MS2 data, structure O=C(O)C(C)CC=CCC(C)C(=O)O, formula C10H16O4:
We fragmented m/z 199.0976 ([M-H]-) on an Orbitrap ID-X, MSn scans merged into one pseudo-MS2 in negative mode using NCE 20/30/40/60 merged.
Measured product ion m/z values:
73.0294 ... 3 (C3H5O2-); 135.0815 ... 5 (C9H11O-); 137.0971 ... 17 (C9H13O-); 155.1076 ... 100 (C9H15O2-); 199.0971 ... 7 (C10H15O4-)
